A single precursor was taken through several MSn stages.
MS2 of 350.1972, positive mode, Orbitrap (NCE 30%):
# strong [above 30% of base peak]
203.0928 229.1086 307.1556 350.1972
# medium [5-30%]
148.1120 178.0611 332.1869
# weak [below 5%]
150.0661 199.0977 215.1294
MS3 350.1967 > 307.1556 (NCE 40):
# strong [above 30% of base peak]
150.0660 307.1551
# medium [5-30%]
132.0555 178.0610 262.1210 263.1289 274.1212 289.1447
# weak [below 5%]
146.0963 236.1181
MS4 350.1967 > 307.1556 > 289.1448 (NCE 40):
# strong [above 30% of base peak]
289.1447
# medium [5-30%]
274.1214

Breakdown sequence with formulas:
C20H24N5O+ -(C2H5N)-> C18H19N4O+ -(H2O)-> C18H17N4+
ADDUCT: [M+H]+
FORMULA: C20H23N5O
NAME: 1-(2,5-DIMETHYLPHENYL)-4-{7-METHYLPYRAZOLO[1,5-A]PYRIMIDINE-5-CARBONYL}PIPERAZINE
SMILES: Cc1ccc(C)c(N2CCN(C(=O)c3cc(C)n4nccc4n3)CC2)c1
